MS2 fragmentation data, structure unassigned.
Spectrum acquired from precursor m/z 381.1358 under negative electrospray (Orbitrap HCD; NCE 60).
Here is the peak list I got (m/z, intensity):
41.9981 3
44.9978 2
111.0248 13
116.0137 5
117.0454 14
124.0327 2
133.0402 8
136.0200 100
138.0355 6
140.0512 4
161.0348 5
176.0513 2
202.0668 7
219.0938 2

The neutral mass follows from [M-H]- as 381.1358 + 1.0073 = 382.1431 Da.
Elemental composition C20H19FN4O3 (-2.7 ppm, RDBE 13), picked from 59 formulas within 5 ppm.
Breaking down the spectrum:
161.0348 C8H5N2O2-, loss of C12H13FN2O
138.0355 C7H5FNO-, loss of C13H13N3O2
136.0200 C7H3FNO-, loss of C13H15N3O2
133.0402 C7H5N2O-, loss of C13H13FN2O2
117.0454 C7H5N2-, loss of C13H13FN2O3
Which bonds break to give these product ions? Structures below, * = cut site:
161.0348 *C(=O)CNC(=O)c1cccnc1
138.0355 *c1noc2cc(F)ccc12
136.0200 *c1noc2cc(F)ccc12
133.0402 *CNC(=O)c1cccnc1
The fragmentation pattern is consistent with O=C(NCC(=O)N1CCC(c2noc3cc(F)ccc23)CC1)c1cccnc1, formula C20H19FN4O3.
